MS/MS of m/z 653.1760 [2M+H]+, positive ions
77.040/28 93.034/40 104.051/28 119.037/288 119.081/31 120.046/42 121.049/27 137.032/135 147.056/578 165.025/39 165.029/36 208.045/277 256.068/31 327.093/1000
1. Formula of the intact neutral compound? C11H9F3N8O
2. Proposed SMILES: c1(-n2nnn(Cc3nnnn3CC(F)(F)F)c2=O)ccccc1
3. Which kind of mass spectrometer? Bruker timsTOF Pro 2
4. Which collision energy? 40 eV
5. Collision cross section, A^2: 223.6
